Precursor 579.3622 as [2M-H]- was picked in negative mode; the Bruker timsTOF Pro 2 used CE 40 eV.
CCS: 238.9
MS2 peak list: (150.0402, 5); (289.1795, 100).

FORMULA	C14H22N6O
FRAGMENTS	289.1795 C14H21N6O-; 150.0402 C5H4N5O-
GROUPS	tertiary amine; piperidine; pyrazole; pyrimidine
SMILES	CC1CCN(CC(C)Nc2nc(=O)c3cn[nH]c3[nH]2)CC1
NAME	6-{[1-(4-methylpiperidin-1-yl)propan-2-yl]amino}-1H,4H,7H-pyrazolo[3,4-d]pyrimidin-4-one
